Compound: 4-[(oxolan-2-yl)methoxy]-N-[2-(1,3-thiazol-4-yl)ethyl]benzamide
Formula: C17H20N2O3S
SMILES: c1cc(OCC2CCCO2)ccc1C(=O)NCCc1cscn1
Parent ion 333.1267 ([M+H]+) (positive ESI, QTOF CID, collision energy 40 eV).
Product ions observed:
strong [above 30% of base peak]: 121.029. medium [5-30%]: 85.065, 205.086, 93.034. weak [below 5%]: 67.054.
Collision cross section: 186.7
